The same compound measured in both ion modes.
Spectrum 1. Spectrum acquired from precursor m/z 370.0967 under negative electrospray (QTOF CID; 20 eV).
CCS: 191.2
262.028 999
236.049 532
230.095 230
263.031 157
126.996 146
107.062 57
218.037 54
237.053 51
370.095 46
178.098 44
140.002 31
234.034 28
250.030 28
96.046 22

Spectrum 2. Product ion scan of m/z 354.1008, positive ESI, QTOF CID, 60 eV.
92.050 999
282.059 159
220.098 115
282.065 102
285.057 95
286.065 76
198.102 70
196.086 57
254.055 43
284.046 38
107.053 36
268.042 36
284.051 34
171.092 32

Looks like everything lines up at 371.1040 from 370.0967 as [M-H]-; 371.1041 from 354.1008 as [M+H-H2O]+ neutral.
Give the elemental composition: C19H18ClN3O3. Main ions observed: from the [M-H]- precursor, 262.028 C13H9ClNO3-, 236.049 C12H11ClNO2-, 218.037 C12H9ClNO-, 126.996 C6H4ClO-, 107.062 C6H7N2-. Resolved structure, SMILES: Cc1ccnc(NC(=O)CN(C)C(=O)C2=Cc3cc(Cl)ccc3OC2)c1.
